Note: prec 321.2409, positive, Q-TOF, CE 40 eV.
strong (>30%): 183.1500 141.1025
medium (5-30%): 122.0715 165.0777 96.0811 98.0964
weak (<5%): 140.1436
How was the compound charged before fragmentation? [M+H]+. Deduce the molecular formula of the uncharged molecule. C16H28N6O. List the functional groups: tertiary amine, urea, piperidine, pyrimidine. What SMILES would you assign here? CC(C)N1CCCC(CNC(=O)NCCNc2ncccn2)C1.
